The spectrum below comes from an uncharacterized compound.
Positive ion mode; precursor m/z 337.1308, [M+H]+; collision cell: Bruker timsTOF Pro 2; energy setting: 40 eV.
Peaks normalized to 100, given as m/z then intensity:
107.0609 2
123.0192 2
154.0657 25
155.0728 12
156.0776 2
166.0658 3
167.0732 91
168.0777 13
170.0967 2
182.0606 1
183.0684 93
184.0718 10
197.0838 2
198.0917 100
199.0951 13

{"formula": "C18H16N4O3", "smiles": "COc1ccccc1C(NC(=O)c1ccc(=O)[nH]n1)c1ccccn1"}
